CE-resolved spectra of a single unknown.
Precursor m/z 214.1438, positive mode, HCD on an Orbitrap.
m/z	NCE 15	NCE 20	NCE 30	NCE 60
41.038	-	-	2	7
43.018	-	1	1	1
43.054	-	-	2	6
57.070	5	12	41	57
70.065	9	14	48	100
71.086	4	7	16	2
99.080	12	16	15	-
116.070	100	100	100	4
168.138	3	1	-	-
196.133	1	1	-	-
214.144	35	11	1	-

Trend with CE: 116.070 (C5H10NO2+) dominant early, 70.065 (C4H8N+) dominant late.
1. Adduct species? [M+H]+
2. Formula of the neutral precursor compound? C11H19NO3
3. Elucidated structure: CC(C)(C)CC(=O)N1CCCC1C(=O)O
